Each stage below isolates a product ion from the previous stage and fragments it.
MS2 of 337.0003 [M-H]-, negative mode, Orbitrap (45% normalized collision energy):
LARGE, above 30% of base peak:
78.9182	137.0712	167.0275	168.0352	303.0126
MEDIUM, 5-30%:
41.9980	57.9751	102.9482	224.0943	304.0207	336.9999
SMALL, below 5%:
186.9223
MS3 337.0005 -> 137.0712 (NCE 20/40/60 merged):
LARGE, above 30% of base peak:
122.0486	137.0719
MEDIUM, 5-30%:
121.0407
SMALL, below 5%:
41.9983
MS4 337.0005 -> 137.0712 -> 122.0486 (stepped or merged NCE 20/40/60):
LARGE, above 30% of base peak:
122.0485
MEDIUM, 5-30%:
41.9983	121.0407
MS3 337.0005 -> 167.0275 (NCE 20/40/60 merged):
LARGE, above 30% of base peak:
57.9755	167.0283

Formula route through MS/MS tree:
C14H14BrN2OS- -(C7H5BrS)-> C7H9N2O- -(CH3)-> C6H6N2O-
C14H14BrN2OS- -(C7H7Br)-> C7H7N2OS-
Proposed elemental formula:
C14H15BrN2OS
Connectivity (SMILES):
CCc1c(C)[nH]c(SCc2ccc(Br)cc2)nc1=O
